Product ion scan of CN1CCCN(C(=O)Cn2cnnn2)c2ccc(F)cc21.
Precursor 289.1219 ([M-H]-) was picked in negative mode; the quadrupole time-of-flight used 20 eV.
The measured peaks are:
135.037 (15);
163.032 (17);
179.099 (100);
246.104 (2)
